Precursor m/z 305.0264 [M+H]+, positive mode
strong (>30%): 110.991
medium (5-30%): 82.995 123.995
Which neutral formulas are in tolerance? C13H9ClN4OS (+1.9 ppm), C12H14Cl2N2OS (-4.2 ppm), C13H3F3N4O2 (-5.5 ppm), C7H11ClF2N4O3S (-5.7 ppm), C15H10Cl2N2O (+6.9 ppm); 76 CHNOPSFCl formulas within 10 ppm
Give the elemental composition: C13H9ClN4OS
Fragment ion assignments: 123.995 C6H3ClN+; 110.991 C5H3OS+; 82.995 C4H3S+
Structure, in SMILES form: O=C(Nc1cc(Cl)ccc1-n1cncn1)c1cccs1
Instrument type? Bruker timsTOF Pro 2
CE: 60 eV
Collision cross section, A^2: 167.2
